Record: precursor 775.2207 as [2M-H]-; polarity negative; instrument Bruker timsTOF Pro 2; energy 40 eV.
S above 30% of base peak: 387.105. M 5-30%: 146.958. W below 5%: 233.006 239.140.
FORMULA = C16H24N2O5S2
FRAGMENTS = 387.105 C16H23N2O5S2-; 233.006 C7H9N2O3S2-; 146.958 C4H3O2S2-
GROUPS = carboxylic acid; amide; sulfonamide; thiophene
SMILES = CC(NS(=O)(=O)c1cccs1)C(=O)NC1CCCCCCC1C(=O)O
